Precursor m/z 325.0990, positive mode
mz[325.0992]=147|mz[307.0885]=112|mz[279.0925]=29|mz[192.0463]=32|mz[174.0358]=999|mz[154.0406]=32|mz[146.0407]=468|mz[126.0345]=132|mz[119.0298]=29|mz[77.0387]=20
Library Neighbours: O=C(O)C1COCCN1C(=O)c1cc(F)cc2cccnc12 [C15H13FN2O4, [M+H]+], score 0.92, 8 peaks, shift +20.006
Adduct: [M+H]+
Candidate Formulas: C18H13FN2O3 (+2.2 ppm), C13H22ClO5P (+7.4 ppm), C18H16ClF3 (+7.6 ppm); 74 CHNOPSFCl formulas within 10 ppm
Formula: C18H13FN2O3
Diagnostic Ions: 77.0387 = phenyl
Smiles: O=C(O)Cc1cccc(NC(=O)c2cc(F)cc3cccnc23)c1
Instrument: Bruker timsTOF Pro 2
Collision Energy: 20/40/60 eV combined
Ccs: 176.9
